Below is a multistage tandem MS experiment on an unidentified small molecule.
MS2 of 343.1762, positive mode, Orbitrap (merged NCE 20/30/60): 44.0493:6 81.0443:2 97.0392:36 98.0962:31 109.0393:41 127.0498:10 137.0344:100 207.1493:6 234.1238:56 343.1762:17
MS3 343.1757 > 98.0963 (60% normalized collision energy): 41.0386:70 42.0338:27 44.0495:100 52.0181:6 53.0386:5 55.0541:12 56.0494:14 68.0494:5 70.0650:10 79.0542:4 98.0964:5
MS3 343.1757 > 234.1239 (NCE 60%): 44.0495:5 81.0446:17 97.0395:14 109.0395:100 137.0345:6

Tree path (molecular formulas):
C18H23N4O3+ -(C12H11N3O3)-> C6H12N+
C18H23N4O3+ -(C6H7NO)-> C12H16N3O2+
{"adduct": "[M+H]+", "formula": "C18H22N4O3", "smiles": "Cc1cccc(OCC2CCCN(C(=O)Cn3ncccc3=O)C2)n1"}
